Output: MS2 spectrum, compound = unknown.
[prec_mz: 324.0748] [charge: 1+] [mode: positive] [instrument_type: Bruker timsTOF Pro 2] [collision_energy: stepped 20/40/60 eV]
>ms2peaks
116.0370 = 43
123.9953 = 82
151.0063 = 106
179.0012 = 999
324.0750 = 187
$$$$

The [M+H]+ assignment implies a neutral mass of 324.0748 - 1.0073 = 323.0675 Da.
Formula: C14H14ClN3O4, +0.7 ppm, RDBE 9 (one of 77 candidates at 10 ppm).
Interpretation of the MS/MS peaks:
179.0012 C8H4ClN2O+, loss of C6H11NO3
151.0063 C7H4ClN2+, loss of C7H11NO4
116.0370 C7H4N2+, loss of C7H11ClNO4
Formula C14H14ClN3O4 - structure O=C(c1cnn2cccc(Cl)c12)N1CCC(O)(C(=O)O)CC1.
